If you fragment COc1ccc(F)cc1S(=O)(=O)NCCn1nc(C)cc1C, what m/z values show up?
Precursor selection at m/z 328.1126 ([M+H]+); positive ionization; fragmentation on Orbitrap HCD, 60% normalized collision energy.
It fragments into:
77.0383:4[C6H5+] 95.0489:21 97.0445:100[C6H6F+] 97.0757:47[C5H9N2+] 105.0332:4[C7H5O+] 105.0445:9[C6H5N2+] 109.0758:22[C6H9N2+] 111.0437:3 113.0395:40[C6H6FO+] 123.0350:39 123.0914:8[C7H11N2+] 125.0393:4[C7H6FO+] 136.0867:3[C7H10N3+] 141.0345:23 189.0015:7[C7H6FO3S+] 207.0121:12
